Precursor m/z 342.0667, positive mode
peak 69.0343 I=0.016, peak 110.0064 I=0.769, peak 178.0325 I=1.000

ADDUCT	[M+H]+
CANDIDATE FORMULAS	C12H12FN5O4S (+0.1 ppm), C7H19Cl2FN5O3P (+2.2 ppm), C15H11N5O3S (+3.4 ppm), C15H14ClF2N3S (+8.6 ppm); 102 CHNOPSFCl formulas within 10 ppm
FORMULA	C15H11N5O3S
PRECURSOR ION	C15H12N5O3S+
FRAGMENTS	178.0325 C9H8NOS+
RDBE	13
SMILES	Cc1oc(-c2cccs2)nc1Cn1c(-c2cnccn2)noc1=O
INSTRUMENT	Bruker timsTOF Pro 2
COLLISION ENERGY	40 eV
CCS	174.9
